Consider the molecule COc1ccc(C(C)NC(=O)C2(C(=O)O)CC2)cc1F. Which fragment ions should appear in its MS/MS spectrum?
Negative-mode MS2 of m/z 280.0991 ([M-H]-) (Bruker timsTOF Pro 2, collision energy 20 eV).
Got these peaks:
> 30 %: 236.1088 [C13H15FNO2-] / 152.0514 [C8H7FNO-] / 221.0859 [C12H12FNO2-]. 5–30 %: 280.0983 [C14H15FNO4-] / 206.0624 [C11H9FNO2-].
